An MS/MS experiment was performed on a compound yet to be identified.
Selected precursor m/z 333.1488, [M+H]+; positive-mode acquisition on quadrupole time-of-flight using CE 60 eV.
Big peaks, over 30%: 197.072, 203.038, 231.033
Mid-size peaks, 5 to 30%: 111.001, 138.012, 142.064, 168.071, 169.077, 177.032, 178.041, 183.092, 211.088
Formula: C17H21ClN4O
Smiles: C(=O)(c1cnn(-c2cccc(Cl)c2)c1C(C)C)N1CCC(N)C1
Name: (3S)-1-[1-(3-chlorophenyl)-5-(propan-2-yl)-1H-pyrazole-4-carbonyl]pyrrolidin-3-amine
